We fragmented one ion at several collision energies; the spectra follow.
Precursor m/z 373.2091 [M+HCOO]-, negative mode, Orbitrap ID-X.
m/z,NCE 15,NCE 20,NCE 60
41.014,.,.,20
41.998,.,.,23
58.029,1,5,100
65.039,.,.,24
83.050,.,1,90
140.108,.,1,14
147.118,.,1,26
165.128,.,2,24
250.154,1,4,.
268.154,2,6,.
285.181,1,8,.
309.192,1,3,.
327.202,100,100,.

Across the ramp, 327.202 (C15H27N4O4-) is the base peak at the low end and 58.029 (C2H4NO-) at the high end.
{"fragments": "327.202 C15H27N4O4-, 165.128 C11H17O-, 140.108 C8H14NO-, 83.050 C5H7O-, 58.029 C2H4NO-, 41.998 CNO-, 41.014 CHN2-", "formula": "C15H28N4O4", "class": "Carboxylic acids and derivatives / Amino acids, peptides, and analogues", "name": "Peramivir", "smiles": "CCC(CC)C(NC(C)=O)C1C(N=C(N)N)CC(C(=O)O)C1O"}
